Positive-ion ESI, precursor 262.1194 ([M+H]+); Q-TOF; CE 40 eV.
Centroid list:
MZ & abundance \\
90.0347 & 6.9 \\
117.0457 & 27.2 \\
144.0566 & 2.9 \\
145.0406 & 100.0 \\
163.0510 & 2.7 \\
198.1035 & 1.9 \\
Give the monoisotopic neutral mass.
261.1113
Precursor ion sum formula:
C13H16N3O3+
Identify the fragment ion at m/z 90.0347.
C6H4N+
Molecular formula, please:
C13H15N3O3
2D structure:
CC(C)C(NC(=O)c1cn2ccccc2n1)C(=O)O
